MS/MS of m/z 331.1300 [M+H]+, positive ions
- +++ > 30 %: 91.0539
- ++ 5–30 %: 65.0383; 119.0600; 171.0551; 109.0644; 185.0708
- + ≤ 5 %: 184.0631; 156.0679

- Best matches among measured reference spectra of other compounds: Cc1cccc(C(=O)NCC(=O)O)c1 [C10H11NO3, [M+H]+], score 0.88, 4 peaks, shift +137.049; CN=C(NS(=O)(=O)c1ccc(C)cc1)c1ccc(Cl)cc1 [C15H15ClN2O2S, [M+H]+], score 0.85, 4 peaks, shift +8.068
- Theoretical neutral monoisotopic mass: 330.1229
- What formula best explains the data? C18H14N6O
- Fragment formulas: 171.0551 C10H7N2O+; 91.0539 C7H7+
- Structural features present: amide, benzene ring, pyridine
- Top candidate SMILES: n1nc(C(=O)Nc2cccc3ncccc23)nn1-c1ccc(C)cc1
- MS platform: Orbitrap ID-X
- Energy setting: 60% (normalized)
